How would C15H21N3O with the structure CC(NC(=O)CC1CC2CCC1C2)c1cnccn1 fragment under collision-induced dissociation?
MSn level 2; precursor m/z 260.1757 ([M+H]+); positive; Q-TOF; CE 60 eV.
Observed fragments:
65.038:8
67.054:51
79.029:22
80.050:11
81.070:15
95.086:34
107.061:100
109.102:17
